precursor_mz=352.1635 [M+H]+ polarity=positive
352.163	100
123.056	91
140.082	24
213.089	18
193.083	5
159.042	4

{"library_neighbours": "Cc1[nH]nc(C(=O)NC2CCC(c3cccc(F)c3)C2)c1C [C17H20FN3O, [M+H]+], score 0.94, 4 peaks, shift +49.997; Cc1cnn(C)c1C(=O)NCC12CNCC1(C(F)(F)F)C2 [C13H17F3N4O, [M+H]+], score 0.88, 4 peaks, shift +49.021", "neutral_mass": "351.1558", "formula": "C18H20F3N3O", "precursor_ion": "C18H21F3N3O+", "rdbe": "9", "smiles": "Cc1[nH]nc(C(=O)NC2CCCC2c2ccc(C(F)(F)F)cc2)c1C", "instrument": "Bruker timsTOF Pro 2", "collision_energy": "20 eV", "ccs": "176.3"}
